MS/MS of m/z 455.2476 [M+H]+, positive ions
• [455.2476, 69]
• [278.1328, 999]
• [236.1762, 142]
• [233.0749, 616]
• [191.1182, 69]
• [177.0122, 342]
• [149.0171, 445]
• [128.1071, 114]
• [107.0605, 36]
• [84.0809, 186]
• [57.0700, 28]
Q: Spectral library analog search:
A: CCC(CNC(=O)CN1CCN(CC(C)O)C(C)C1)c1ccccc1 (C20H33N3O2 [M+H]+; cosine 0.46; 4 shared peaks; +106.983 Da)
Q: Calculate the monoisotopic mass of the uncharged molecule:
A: 454.2402
Q: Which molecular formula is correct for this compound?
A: C25H34N4O2S
Q: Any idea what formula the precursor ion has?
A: C25H35N4O2S+
Q: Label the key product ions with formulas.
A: 278.1328 C14H20N3OS+, 236.1762 C13H22N3O+, 233.0749 C12H13N2OS+, 191.1182 C11H15N2O+, 177.0122 C8H5N2OS+, 149.0171 C7H5N2S+, 128.1071 C7H14NO+, 84.0809 C5H10N+
Q: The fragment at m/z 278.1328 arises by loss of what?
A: C11H15NO
Q: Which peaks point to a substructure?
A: 57.0700 = butyl cation
Q: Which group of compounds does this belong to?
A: Benzenoids > Benzene and substituted derivatives > N-phenylthioureas
Q: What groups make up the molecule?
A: amide, tertiary amine, aniline nitrogen, benzene ring
Q: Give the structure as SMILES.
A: CN(C)CCCCC(=O)Nc1ccc(NC(=S)NC(=O)c2ccc(C(C)(C)C)cc2)cc1
Q: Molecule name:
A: Tenovin-6
Q: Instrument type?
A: Orbitrap ID-X
Q: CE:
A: NCE 20/30/60 merged
